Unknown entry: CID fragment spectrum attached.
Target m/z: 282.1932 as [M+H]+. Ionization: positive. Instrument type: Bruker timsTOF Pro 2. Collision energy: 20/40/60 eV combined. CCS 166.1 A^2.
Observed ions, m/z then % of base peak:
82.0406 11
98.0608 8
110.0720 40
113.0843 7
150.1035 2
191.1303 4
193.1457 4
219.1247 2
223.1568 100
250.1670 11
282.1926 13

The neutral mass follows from [M+H]+ as 282.1932 - 1.0073 = 281.1859 Da.
Only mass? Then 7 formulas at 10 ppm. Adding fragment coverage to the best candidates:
C10H24FN5O3 -1.4 ppm, 95%
C13H23N5O2 +2.7 ppm, 99%
C11H28N3O3P -3.2 ppm, 69%
Final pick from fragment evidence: C13H23N5O2, at +2.7 ppm, RDBE 5.
Subformula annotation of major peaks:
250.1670 C12H20N5O+, loss of methanol (CH4O)
223.1568 C11H19N4O+, loss of C2H5NO
110.0720 C5H8N3+, loss of C8H16N2O2
98.0608 C5H8NO+, loss of C8H16N4O
82.0406 C3H4N3+, loss of C10H20N2O2
With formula C13H23N5O2, the structure that explains the spectrum is CCn1ncc(CN2CCCC2(COC)C(=O)NC)n1.
